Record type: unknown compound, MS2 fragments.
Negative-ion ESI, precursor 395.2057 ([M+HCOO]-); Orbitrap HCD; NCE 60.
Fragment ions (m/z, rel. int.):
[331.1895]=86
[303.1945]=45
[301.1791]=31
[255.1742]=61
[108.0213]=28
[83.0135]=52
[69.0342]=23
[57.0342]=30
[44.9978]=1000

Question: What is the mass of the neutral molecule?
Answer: 350.2093
Question: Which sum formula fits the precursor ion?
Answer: C21H31O7-
Question: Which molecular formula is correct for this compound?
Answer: C20H30O5
Question: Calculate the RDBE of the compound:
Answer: 6
Question: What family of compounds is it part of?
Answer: Prenol lipids / Terpene lactones
Question: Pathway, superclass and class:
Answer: Terpenoids > Diterpenoids > Labdane diterpenoids
Question: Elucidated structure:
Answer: C1CC2(C)C(CC(O)C3=CCOC3=O)C(=C)CCC2C(C)(CO)C1O
Question: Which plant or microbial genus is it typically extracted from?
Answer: Andrographis
